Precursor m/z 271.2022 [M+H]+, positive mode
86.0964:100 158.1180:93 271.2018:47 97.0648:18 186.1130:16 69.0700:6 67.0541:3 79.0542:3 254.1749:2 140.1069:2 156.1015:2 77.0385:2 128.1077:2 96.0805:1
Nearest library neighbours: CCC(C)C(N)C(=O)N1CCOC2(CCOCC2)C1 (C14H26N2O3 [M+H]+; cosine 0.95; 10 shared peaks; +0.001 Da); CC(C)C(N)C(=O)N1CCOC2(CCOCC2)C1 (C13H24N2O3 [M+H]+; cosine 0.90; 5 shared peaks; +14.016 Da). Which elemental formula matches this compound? C14H26N2O3. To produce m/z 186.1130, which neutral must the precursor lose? C5H11N. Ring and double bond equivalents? 3. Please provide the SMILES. CCCCC(N)C(=O)N1CCOC2(CCOCC2)C1. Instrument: Bruker timsTOF Pro 2. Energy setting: stepped 20/40/60 eV. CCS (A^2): 168.6.
